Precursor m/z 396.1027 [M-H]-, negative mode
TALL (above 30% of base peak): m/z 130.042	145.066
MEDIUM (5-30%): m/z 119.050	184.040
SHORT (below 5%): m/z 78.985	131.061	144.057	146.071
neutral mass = 397.1096
formula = C20H19N3O4S
smiles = Cn1c(CNC(=O)c2oc3ccccc3c2CS(C)(=O)=O)nc2ccccc21
instrument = Bruker timsTOF Pro 2
collision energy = 60 eV
ccs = 195.9
